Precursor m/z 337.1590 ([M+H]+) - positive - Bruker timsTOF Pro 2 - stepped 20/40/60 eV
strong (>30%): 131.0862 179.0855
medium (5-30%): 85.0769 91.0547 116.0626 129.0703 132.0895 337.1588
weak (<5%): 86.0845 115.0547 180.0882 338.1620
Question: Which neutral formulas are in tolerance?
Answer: C17H24N2O3S (+2.9 ppm), C11H24ClF3N4O2 (-6.7 ppm), C9H23ClF2N6O3 (+8.6 ppm); 50 CHNOPSFCl formulas within 10 ppm
Question: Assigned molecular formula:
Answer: C17H24N2O3S
Question: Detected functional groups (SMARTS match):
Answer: amide; sulfonamide; benzene ring; piperazine
Question: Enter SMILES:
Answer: CCS(=O)(=O)N1CCN(C(=O)Cc2ccc3c(c2)CCC3)CC1
